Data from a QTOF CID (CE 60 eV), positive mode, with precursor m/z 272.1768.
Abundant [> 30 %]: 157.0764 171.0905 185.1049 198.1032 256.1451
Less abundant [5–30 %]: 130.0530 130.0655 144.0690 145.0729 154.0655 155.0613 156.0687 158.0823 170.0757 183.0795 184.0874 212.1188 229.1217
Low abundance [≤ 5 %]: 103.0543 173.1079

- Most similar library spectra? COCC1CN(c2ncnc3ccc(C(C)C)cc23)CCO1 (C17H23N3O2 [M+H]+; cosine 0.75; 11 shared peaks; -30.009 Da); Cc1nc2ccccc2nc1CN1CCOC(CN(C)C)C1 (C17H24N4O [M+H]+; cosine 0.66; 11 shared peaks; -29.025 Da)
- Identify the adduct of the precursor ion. [M+H]+
- Neutral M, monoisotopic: 271.1685
- So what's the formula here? C16H21N3O
- Which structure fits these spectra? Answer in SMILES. CC1CN(c2ncnc3ccc(C(C)C)cc23)CCO1
